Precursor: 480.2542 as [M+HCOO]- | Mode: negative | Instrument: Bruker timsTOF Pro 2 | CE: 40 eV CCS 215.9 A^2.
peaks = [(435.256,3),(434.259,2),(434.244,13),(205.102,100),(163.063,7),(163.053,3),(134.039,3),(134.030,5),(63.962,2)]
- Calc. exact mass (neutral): 435.2556
- Which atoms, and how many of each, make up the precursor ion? C24H38N3O5S-
- Write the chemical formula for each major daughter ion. 435.256 C23H37N3O3S-, 205.102 C8H17N2O2S-, 163.053 C5H11N2O2S-
- Propose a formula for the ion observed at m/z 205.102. C8H17N2O2S-
- Assign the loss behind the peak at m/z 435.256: CHO2
- Top-ranked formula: C23H37N3O3S
- Sum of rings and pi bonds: 7
- What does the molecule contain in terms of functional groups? sulfonamide; urea; benzene ring; piperidine
- Which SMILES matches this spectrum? CCCS(=O)(=O)N1CCC(NC(=O)NCC2(c3ccccc3C)CCCCC2)CC1
